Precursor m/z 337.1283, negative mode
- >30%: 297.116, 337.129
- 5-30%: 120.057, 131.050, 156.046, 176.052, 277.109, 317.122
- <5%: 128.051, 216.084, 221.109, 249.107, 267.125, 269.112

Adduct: [M-H]-
Neutral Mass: 338.1354
Formula: C16H17F3N4O
Smiles: Cc1cccc(C(NC(=O)C2CCc3[nH]nnc3C2)C(F)(F)F)c1
Name: N-[2,2,2-trifluoro-1-(3-methylphenyl)ethyl]-4,5,6,7-tetrahydro-1H-1,2,3-benzotriazole-5-carboxamide
Instrument: Bruker timsTOF Pro 2
Collision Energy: stepped 20/40/60 eV
Ccs: 171.0
